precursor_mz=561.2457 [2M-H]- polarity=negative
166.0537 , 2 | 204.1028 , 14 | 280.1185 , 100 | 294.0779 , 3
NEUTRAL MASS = 281.1263
FORMULA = C14H19NO5
SMILES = COC(C)(C)CC(=O)N1CCc2occc2C1C(=O)O
INSTRUMENT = Bruker timsTOF Pro 2
COLLISION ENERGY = 20 eV
CCS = 227.8
